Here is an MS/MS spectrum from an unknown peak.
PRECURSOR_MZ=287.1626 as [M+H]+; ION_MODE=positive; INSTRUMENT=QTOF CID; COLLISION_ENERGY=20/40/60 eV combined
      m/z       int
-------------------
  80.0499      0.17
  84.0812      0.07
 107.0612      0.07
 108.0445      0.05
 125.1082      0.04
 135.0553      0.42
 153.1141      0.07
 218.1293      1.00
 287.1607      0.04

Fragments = 218.1293 C12H16N3O+; 135.0553 C7H7N2O+; 80.0499 C5H6N+
Formula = C14H18N6O
Smiles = O=C(c1c[nH]nc1C1CC1)N1CCCC1Cn1ccnn1
